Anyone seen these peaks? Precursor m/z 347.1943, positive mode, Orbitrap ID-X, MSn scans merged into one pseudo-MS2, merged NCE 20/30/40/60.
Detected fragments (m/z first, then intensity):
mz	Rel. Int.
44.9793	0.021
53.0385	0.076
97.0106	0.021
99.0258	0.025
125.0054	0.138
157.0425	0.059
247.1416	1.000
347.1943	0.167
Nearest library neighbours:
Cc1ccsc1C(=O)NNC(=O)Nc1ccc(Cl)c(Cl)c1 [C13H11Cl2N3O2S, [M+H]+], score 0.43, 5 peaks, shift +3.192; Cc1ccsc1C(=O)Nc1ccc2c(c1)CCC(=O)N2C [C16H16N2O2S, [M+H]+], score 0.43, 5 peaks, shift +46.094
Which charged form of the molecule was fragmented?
[M+Na]+
What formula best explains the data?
C17H28N2O4
Predicted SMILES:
CC(C)(C)OC(=O)N1CCCC(C(=O)N2CC3COCC3C2)C1
